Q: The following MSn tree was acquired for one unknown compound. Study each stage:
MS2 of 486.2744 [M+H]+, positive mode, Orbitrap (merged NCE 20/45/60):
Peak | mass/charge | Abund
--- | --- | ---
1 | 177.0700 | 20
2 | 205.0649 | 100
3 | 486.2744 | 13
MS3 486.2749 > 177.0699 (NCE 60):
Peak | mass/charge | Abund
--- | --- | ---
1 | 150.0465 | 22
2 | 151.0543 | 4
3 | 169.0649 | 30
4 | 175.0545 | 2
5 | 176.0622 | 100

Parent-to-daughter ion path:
C30H36N3O3+ -(C16H27N3O3)-> C14H9+
Formula: C30H35N3O3
Class: Benzenoids > Anthracenes > Anthracenecarboxylic acids and derivatives
Smiles: O=C(c1c2ccccc2cc2ccccc12)N1CCC(N2CCCC(C(=O)N3CCOCC3)C2)CC1
